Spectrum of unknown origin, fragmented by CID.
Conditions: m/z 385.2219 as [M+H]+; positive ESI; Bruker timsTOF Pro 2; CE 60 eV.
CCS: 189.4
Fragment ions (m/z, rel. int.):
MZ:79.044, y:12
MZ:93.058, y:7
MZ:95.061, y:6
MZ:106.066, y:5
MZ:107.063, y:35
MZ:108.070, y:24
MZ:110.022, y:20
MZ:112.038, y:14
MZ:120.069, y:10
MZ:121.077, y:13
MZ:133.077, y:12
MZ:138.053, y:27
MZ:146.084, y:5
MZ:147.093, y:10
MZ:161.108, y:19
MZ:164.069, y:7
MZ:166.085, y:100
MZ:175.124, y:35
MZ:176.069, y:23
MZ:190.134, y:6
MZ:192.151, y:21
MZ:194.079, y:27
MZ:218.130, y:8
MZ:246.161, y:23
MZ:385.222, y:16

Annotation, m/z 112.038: C3H5F3N+. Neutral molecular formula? C19H27F3N4O. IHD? 7. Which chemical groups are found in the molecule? amide; tertiary amine; aniline nitrogen; pyridine; piperidine; trifluoromethyl. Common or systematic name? N-{[1-(pyridin-4-yl)piperidin-4-yl]methyl}-1-(2,2,2-trifluoroethyl)piperidine-4-carboxamide. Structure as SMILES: O=C(NCC1CCN(c2ccncc2)CC1)C1CCN(CC(F)(F)F)CC1.
